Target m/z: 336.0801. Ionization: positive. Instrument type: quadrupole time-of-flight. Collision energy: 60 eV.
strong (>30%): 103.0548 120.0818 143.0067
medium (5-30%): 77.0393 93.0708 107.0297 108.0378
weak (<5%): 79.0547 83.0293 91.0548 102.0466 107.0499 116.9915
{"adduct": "[M+H]+", "fragments": "143.0067 C7H5ClF+; 108.0378 C7H5F+; 107.0297 C7H4F+; 103.0548 C8H7+", "formula": "C17H15ClFNO3", "rdbe": "10", "smiles": "O=C(Cc1c(F)cccc1Cl)NC(Cc1ccccc1)C(=O)O", "name": "(2R)-2-[2-(2-chloro-6-fluorophenyl)acetamido]-3-phenylpropanoic acid"}
